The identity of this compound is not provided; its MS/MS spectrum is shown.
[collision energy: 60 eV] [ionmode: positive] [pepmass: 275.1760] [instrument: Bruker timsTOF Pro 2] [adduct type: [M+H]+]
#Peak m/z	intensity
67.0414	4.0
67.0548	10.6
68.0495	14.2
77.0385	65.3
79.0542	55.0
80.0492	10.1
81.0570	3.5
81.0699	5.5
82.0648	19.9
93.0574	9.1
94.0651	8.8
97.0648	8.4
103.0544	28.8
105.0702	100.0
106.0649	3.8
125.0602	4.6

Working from [M+H]+: M = 275.1760 - 1.0073 = 274.1687 Da.
Formula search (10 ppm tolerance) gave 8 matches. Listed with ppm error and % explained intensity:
C9H22N8S -0.3 ppm, 89%
C13H23FN2O3 -2.0 ppm, 44%
C16H22N2O2 +2.2 ppm, 100%
C11H23ClN6 +5.3 ppm, 40%
C9H19FN8O +7.8 ppm, 91%
Record: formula C16H22N2O2; mass accuracy +2.2 ppm; RDBE 7; chosen by fragment support.
Assign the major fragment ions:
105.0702 C8H9+, loss of C8H14N2O2
103.0544 C8H7+, loss of C8H16N2O2
93.0574 C6H7N+, loss of C10H16NO2
82.0648 C5H8N+, loss of C11H15NO2
80.0492 C5H6N+, loss of C11H17NO2
79.0542 C6H7+, loss of C10H16N2O2
77.0385 C6H5+, loss of C10H18N2O2; phenyl
68.0495 C4H6N+, loss of C12H17NO2
67.0548 C5H7+, loss of C11H16N2O2
Cleaved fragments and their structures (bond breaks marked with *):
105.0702 *Cc1ccc(C)cc1
103.0544 *Cc1ccc(C)cc1
79.0542 *c1ccc(*)cc1
77.0385 *c1ccc(*)cc1
So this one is rac-(3aR,7aR)-N-[(4-methylphenyl)methyl]-octahydropyrano[3,4-c]pyrrole-3a-carboxamide, C16H22N2O2, with SMILES C1NCC2CCOCC12C(=O)NCc1ccc(C)cc1.
